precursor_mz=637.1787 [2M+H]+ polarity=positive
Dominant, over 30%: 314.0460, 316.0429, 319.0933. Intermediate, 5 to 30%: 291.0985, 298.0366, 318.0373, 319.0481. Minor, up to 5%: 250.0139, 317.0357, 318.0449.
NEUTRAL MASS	318.0850
FORMULA	C13H16F2N2O3S
INSTRUMENT	Bruker timsTOF Pro 2
COLLISION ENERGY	40 eV
CCS	233.6
